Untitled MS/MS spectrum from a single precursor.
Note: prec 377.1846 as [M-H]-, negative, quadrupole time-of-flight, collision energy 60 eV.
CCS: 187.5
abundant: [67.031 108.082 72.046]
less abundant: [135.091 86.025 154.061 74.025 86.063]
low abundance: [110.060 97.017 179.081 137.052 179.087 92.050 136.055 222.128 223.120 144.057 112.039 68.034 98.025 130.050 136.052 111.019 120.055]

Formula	C18H26N4O5
Smiles	CC(=O)N(CC(=O)O)CC1CN(C(=O)c2ccnn2C2CCCC2)CCO1
Name	2-(N-{[4-(1-cyclopentyl-1H-pyrazole-5-carbonyl)morpholin-2-yl]methyl}acetamido)acetic acid
